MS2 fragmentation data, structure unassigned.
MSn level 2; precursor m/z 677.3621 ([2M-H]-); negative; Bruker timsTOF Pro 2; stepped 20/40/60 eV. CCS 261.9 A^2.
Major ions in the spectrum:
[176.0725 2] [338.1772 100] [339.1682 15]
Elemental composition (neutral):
C21H25NO3
Molecular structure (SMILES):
CC(C)c1ccc(O)c(NC(=O)c2cccc(C3CCCOC3)c2)c1
